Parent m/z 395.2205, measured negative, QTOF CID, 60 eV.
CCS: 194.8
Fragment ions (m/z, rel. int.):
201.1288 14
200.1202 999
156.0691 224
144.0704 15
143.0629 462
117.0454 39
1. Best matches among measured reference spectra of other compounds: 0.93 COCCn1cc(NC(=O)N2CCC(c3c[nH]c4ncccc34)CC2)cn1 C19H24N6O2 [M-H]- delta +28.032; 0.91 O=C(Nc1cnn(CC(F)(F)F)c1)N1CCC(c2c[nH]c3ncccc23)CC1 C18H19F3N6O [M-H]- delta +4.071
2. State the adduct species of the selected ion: [M-H]-
3. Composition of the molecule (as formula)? C21H28N6O2
4. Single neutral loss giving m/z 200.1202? C9H13N3O2
5. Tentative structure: COCCn1nc(C)c(NC(=O)N2CCC(c3c[nH]c4ncccc34)CC2)c1C
